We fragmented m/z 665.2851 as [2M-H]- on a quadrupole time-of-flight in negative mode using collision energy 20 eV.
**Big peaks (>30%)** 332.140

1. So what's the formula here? C20H19N3O2
2. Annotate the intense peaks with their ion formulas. 332.140 C20H18N3O2-
